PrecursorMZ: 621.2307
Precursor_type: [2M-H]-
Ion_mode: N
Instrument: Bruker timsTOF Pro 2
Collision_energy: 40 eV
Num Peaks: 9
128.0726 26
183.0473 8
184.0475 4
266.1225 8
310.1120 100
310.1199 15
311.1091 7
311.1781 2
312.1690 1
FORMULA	C15H21NO4S
SMILES	CCc1ccc(CS(=O)(=O)N2CCCCC2C(=O)O)cc1
